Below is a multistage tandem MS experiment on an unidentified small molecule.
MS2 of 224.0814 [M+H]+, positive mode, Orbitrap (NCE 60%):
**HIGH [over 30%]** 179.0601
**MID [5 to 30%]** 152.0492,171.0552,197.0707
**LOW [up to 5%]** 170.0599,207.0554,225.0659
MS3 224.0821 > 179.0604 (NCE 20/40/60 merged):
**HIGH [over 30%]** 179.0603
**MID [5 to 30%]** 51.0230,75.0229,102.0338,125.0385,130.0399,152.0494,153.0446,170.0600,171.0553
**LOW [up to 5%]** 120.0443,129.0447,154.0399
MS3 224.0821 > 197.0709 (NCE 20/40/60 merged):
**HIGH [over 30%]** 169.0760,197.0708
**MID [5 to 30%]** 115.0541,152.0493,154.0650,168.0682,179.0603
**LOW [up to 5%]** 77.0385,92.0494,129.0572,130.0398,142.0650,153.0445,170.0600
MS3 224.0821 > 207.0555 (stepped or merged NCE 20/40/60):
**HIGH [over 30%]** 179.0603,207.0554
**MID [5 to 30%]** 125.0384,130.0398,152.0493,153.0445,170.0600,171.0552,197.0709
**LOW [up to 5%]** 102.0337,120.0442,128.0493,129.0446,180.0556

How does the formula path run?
C13H10N3O+ -(CH3NO)-> C12H7N2+
C13H10N3O+ -(CHN)-> C12H9N2O+
C13H10N3O+ -(H3N)-> C13H7N2O+
FORMULA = C13H9N3O
CLASS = Diazanaphthalenes
NP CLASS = Alkaloids / Anthranilic acid alkaloids
NAME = phenazine-1-carboxamide
SMILES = NC(=O)c1cccc2nc3ccccc3nc12
REPORTED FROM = Pseudomonas aeruginosa
